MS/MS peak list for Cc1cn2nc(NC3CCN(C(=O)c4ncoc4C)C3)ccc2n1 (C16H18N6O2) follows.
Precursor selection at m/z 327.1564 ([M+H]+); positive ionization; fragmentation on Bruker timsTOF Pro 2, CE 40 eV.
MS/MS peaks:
big peaks (over 30%): 110.024	149.083
mid-size peaks (5 to 30%): 133.076	134.072	173.083	179.082	189.112	201.114	218.141	327.157
small peaks (up to 5%): 187.098	299.126
CCS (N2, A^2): 181.9
